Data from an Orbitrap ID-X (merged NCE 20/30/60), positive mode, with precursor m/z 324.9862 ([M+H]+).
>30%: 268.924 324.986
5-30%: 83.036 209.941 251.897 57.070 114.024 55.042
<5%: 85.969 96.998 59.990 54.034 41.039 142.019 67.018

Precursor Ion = C9H14IN2OS+
Fragments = 268.924 C5H6IN2OS+; 251.897 C5H3INOS+; 114.024 C4H6N2S+; 57.070 C4H9+
Neutral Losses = C4H8 (butene) to 268.924
Formula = C9H13IN2OS
Rdbe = 4
Groups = thioether; pyrimidine
Smiles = CCCCSc1nc(=O)c(I)c(C)[nH]1
